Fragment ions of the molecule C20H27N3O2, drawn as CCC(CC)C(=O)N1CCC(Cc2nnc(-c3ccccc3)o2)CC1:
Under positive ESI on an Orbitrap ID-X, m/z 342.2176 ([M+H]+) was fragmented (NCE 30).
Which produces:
big peaks [> 30 %]: m/z 71.085, 244.144
mid-size peaks [5–30 %]: m/z 82.065, 201.102
small peaks [≤ 5 %]: m/z 43.054
